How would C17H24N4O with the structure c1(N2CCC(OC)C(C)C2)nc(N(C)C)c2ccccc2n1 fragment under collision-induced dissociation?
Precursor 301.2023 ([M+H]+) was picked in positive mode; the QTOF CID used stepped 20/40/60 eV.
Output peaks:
129.046	3
131.062	3
143.061	7
145.076	3
172.088	11
201.114	17
227.130	6
239.130	2
241.146	21
269.177	19
301.204	100
CCS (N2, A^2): 173.3
